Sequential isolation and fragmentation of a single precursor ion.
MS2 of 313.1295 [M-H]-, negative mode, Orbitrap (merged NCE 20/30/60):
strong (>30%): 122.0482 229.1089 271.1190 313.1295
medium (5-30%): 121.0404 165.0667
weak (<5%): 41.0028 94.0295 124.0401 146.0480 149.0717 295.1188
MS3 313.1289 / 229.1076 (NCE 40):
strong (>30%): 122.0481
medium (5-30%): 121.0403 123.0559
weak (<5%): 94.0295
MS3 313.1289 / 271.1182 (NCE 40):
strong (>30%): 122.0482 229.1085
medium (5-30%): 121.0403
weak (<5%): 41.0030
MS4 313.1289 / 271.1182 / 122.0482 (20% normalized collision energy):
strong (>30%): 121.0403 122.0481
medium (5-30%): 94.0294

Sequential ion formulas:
C16H17N4O3-, minus C2H2O gives C14H15N4O2-, minus C8H9N2O gives C6H6N2O-
1. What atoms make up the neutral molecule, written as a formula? C16H18N4O3
2. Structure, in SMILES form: CC(=O)Nc1ccc(Oc2ccc(NC(C)=O)c(N)c2)cc1N
